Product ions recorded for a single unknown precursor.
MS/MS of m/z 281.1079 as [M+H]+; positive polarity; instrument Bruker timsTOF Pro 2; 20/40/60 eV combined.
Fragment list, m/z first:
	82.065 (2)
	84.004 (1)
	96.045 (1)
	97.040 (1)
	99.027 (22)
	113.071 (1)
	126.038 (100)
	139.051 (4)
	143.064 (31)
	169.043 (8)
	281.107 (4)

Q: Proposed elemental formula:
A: C12H16N4O2S
Q: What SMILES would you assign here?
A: CCc1cnc(CNC(=O)Nc2c(C)noc2C)s1
